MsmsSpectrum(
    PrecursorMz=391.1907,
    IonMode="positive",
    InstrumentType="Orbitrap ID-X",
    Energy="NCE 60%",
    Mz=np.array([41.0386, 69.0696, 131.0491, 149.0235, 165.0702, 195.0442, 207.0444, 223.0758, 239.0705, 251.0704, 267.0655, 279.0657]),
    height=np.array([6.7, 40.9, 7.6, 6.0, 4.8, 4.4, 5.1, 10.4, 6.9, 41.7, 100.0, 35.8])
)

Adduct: [M+H]+
Formula: C25H26O4
Rdbe: 13
Np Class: Shikimates and Phenylpropanoids / Isoflavonoids / Isoflavones
Smiles: CC(C)=CCc1cc(-c2coc3c(CC=C(C)C)c(O)ccc3c2=O)ccc1O
Name: Erysubin f
